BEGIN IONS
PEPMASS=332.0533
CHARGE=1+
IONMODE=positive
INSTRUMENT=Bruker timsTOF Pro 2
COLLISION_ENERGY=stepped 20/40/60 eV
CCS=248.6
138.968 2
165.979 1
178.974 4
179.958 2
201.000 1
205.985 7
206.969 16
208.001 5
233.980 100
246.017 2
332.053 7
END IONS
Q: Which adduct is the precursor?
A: [M+H]+
Q: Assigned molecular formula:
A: C15H13N3O2S2
Q: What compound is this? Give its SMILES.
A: C=CC1OCCC1C(=O)Nc1nc2ccc3scnc3c2s1
